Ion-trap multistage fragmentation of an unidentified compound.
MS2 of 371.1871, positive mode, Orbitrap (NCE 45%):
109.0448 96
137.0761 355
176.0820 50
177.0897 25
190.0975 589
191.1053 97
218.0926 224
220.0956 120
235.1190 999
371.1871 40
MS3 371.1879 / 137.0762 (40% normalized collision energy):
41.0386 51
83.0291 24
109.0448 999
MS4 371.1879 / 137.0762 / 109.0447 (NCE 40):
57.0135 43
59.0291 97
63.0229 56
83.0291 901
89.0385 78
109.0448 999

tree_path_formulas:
C20H24FN4O2+, minus C11H14N4O2 gives C9H10F+, minus C2H4 gives C7H6F+
ADDUCT: [M+H]+
FORMULA: C20H23FN4O2
SMILES: Cc1nc2c(c(C)c1CC(=O)NC(C)(C)c1ccc(F)cc1)c(=O)[nH]n2C
